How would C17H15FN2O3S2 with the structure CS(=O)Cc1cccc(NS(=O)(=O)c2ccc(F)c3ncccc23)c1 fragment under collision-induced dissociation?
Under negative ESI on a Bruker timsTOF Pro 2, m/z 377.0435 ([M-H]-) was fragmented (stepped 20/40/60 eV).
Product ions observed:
Major (over 30%): 314.054. Moderate (5 to 30%): 249.084 / 377.045 / 250.092. Minor (up to 5%): 105.059 / 146.041 / 316.051.
CCS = 181.0
